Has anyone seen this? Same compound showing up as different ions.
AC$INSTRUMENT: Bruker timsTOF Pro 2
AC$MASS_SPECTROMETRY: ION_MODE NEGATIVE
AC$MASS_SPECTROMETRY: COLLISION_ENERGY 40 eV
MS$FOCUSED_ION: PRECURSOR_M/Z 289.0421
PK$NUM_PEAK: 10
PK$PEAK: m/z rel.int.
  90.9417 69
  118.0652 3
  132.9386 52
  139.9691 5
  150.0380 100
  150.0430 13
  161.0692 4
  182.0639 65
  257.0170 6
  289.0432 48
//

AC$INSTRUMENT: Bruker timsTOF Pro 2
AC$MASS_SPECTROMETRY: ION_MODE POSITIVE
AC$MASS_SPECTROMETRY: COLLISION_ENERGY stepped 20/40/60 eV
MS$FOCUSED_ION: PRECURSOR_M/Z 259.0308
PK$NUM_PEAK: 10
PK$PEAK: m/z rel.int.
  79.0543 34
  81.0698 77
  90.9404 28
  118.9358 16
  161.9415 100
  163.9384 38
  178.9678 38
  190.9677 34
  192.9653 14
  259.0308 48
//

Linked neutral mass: 290.0494 from 289.0421 as [M-H]-, 290.0497 from 259.0308 as [M+H-CH3OH]+
- Which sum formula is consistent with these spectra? C11H15ClN2O3S
- Fragment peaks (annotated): from the [M-H]- precursor, 257.0170 C10H10ClN2O2S-, 139.9691 C4N2O2S-, 132.9386 C3ClNOS-
- 2D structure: COC1(CNC(=O)c2snc(O)c2Cl)CCCC1
